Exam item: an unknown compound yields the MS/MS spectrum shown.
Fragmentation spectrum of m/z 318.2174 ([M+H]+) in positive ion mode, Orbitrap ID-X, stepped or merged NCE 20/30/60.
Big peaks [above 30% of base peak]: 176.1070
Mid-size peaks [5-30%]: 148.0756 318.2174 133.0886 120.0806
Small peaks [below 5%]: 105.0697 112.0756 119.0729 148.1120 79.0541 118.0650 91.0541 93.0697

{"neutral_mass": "317.2103", "precursor_ion": "C18H28N3O2+", "fragments": "176.1070 C11H14NO+; 148.1120 C10H14N+; 148.0756 C9H10NO+; 133.0886 C9H11N+; 120.0806 C8H10N+; 119.0729 C8H9N+; 112.0756 C6H10NO+; 105.0697 C8H9+", "formula": "C18H27N3O2", "rdbe": "7", "groups": "amide, tertiary amine, aniline nitrogen, benzene ring, piperazine, morpholine", "smiles": "N1(C(=O)c2ccc(N(CC)CC)cc2)CCN2CCOCC2C1"}
